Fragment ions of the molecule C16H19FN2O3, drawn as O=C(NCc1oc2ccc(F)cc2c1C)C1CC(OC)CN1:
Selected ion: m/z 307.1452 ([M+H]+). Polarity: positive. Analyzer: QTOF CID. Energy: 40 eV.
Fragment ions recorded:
strong (>30%): 163.0558
medium (5-30%): 100.0762 115.0547
weak (<5%): 109.0454 133.0455 135.0609
CCS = 175.6
